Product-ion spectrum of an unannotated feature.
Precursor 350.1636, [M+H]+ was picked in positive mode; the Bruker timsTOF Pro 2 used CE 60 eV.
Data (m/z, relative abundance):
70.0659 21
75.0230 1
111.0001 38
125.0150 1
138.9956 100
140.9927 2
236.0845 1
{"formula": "C18H24ClN3O2", "groups": "amide, secondary amine, benzene ring, piperidine, pyrrolidine, aryl chloride", "smiles": "C1(CNC(=O)C2CCCN2)CCCN(C(=O)c2cccc(Cl)c2)C1"}
